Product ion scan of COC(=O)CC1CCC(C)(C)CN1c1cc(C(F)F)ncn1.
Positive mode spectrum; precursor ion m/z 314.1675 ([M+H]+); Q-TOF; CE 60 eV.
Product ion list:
intense, above 30% of base peak: 72.025	99.036	126.047 [C5H5FN3+]	146.053 [C5H6F2N3+]	158.053 [C6H6F2N3+]
moderate, 5-30%: 84.025	130.034 [C5H4F2N2+]	138.050
Collision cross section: 171.9
